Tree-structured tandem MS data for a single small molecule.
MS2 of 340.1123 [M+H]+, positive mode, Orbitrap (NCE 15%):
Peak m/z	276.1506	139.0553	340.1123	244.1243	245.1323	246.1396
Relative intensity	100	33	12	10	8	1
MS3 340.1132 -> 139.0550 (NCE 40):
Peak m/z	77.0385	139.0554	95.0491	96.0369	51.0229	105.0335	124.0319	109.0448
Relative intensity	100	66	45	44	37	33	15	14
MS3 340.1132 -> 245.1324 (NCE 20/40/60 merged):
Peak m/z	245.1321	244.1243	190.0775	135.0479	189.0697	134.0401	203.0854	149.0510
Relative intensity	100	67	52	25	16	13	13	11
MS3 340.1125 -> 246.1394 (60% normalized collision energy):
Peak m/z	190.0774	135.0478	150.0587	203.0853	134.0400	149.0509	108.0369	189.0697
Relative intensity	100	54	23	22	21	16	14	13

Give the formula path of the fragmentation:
C15H19FN3O3S+ -(C7H11N3O2S)-> C8H8FO+
Q: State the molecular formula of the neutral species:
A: C15H18FN3O3S
Q: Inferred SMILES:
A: COc1ccc(CS(=O)(=O)c2nnc3n2CCCCC3)cc1F
